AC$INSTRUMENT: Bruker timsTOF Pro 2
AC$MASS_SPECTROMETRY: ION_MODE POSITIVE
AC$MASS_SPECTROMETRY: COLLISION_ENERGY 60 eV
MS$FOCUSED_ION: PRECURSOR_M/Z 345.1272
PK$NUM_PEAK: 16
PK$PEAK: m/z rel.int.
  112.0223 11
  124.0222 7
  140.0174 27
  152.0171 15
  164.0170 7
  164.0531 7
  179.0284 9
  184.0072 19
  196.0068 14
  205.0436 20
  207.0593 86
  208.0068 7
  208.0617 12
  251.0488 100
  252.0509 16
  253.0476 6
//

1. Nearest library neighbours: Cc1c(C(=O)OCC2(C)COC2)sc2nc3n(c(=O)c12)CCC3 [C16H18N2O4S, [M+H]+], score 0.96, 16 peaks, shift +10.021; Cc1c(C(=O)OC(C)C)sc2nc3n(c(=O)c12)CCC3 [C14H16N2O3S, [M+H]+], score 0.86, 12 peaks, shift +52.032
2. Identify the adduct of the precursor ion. [M+H]+
3. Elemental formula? C18H20N2O3S
4. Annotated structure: c12nc3n(c(=O)c1c(C)c(C(=O)OCC1CC=CCC1)s2)CCC3
